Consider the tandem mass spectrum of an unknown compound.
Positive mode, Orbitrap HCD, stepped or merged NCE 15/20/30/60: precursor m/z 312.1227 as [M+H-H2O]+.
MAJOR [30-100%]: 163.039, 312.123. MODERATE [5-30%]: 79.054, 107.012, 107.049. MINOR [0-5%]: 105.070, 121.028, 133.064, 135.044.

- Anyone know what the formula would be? C18H19NO5
- Proposed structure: O=C(NCC1(O)CCCc2occc21)c1cccc2c1OCCO2
